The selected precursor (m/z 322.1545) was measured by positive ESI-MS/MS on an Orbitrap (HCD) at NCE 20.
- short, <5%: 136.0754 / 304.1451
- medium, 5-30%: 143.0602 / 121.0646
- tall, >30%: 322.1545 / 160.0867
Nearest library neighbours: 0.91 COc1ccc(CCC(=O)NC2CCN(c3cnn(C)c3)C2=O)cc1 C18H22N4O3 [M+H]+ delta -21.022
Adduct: [M+H]+
Neutral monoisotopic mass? 321.1477
Possible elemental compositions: C11H23N5O4S (+0.5 ppm), C19H19N3O2 (-1.6 ppm), C10H21FN7O2P (-1.9 ppm), C12H24FN5S2 (+4.7 ppm); 17 CHNOPSFCl formulas within 5 ppm
Assigned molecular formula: C19H19N3O2
Looking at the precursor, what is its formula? C19H20N3O2+
Characteristic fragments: 121.0646 = methoxybenzyl
Predicted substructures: amide; methoxy; benzene ring; indole
Top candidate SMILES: COc1ccc(CCC(=O)NN=Cc2c[nH]c3ccccc23)cc1
